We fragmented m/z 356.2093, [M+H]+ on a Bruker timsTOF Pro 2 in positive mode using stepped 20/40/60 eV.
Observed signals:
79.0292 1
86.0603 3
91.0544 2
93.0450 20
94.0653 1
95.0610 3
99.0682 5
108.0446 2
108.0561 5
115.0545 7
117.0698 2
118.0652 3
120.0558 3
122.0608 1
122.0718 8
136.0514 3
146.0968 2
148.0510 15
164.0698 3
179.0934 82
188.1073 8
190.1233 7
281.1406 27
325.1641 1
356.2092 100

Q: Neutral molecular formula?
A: C19H25N5O2
Q: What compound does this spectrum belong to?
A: N-methyl-6-[methyl({[(2S,3S)-4-methyl-3-phenylmorpholin-2-yl]methyl})amino]pyridazine-3-carboxamide
Q: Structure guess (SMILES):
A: CNC(=O)c1ccc(N(C)CC2OCCN(C)C2c2ccccc2)nn1
